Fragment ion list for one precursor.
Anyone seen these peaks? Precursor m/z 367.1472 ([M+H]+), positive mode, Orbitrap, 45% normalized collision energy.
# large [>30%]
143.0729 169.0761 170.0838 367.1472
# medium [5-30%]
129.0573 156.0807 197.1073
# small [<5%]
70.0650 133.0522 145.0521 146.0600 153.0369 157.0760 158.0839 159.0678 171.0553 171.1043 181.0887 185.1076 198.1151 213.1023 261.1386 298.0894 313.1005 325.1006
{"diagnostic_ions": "70.0650 = pyrrolinium (proline/pyrrolidine immonium)", "formula": "C21H22N2O2S", "groups": "aniline nitrogen; benzene ring; pyridine; pyrrolidine", "smiles": "Cc1ccc(S(=O)(=O)c2cnc3ccccc3c2N2CCCC2)cc1C"}
